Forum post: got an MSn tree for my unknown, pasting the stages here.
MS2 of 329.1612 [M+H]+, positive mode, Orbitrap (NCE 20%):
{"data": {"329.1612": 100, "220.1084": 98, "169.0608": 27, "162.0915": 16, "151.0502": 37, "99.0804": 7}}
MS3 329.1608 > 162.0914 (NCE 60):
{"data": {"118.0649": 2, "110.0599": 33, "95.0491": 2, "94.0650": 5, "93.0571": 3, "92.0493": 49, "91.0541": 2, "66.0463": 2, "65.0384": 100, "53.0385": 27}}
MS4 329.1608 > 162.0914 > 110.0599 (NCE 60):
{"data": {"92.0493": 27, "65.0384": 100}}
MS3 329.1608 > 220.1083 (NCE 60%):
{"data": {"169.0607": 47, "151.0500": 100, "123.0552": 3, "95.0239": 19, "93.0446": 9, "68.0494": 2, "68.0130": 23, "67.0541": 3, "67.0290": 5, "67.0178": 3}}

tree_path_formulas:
C17H21N4O3+ -(C7H9N3O2)-> C10H12NO+ -(C4H4)-> C6H8NO+
C17H21N4O3+ -(C6H7NO)-> C11H14N3O2+
Question: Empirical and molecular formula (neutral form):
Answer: C17H20N4O3
Question: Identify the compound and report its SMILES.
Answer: Cc1cccc(OC2CCN(C(=O)c3cc4n(n3)CCCO4)C2)n1
